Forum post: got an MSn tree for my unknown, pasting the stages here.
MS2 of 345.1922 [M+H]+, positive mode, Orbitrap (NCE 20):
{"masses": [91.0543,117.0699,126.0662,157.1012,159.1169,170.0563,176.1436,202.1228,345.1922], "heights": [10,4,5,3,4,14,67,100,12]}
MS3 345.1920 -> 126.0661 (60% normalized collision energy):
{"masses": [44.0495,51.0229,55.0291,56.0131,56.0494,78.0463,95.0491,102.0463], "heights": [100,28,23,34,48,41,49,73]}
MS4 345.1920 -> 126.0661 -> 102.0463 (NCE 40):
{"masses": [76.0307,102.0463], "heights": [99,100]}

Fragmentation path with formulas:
C18H25N4O3+ -(C13H17NO2)-> C5H8N3O+
1. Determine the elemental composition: C18H24N4O3
2. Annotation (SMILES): O=C1CNC(=O)N1CCNC(=O)N1CCC(Cc2ccccc2)CC1
